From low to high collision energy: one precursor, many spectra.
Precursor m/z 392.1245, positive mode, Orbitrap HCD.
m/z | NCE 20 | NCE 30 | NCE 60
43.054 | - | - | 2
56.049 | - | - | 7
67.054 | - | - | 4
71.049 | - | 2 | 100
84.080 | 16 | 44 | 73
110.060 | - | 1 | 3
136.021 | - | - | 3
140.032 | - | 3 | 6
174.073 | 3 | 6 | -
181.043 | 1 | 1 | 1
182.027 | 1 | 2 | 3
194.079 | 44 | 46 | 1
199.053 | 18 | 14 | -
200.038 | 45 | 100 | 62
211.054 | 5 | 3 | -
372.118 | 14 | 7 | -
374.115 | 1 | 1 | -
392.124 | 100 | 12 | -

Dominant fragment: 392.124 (C16H21F3N3O3S+) at low energy, 71.049 (C4H7O+) at high energy.
Which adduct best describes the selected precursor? [M+H]+
Q: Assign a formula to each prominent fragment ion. 372.118 C16H20F2N3O3S+; 199.053 C8H11N2O2S+; 194.079 C8H11F3NO+; 84.080 C5H10N+; 71.049 C4H7O+
Best-fit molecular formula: C16H20F3N3O3S
Annotation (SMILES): O=C(NC1CCN(C(=O)CC(F)(F)F)CC1)c1csc(C2CCCO2)n1
